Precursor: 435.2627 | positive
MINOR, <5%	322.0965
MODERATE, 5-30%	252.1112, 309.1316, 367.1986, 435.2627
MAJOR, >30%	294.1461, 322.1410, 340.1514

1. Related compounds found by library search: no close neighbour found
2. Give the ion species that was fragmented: [M+H]+
3. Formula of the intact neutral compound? C23H30N8O
4. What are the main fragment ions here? 367.1986 C18H23N8O+; 322.1410 C16H16N7O+; 294.1461 C15H16N7+
5. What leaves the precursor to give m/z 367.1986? C5H8
6. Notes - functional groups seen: amide; secondary amine; pyridine; piperazine; pyrimidine
7. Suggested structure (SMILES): CN(C)C(=O)c1cc2cnc(Nc3ccc(N4CCNCC4)cn3)nc2n1C1CCCC1
8. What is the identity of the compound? Ribociclib
9. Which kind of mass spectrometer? Orbitrap ID-X
10. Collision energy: NCE 45
